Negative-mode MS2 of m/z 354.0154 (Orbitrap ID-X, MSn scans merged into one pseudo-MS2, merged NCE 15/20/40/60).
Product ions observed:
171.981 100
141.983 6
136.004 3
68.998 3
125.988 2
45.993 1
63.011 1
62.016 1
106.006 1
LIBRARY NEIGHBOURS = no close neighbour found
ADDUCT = [M+Cl]-
CANDIDATE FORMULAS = C11H14FN3O3S2 (-0.2 ppm), C12H14ClNO7 (+0.4 ppm), C13H13Cl2F2N3 (+1.7 ppm), C11H12ClF2N5S (-3.1 ppm); 39 CHNOPSFCl formulas within 5 ppm
FORMULA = C12H14ClNO7
SMILES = CC1OC(Oc2ccc([N+](=O)[O-])cc2Cl)C(O)C(O)C1O
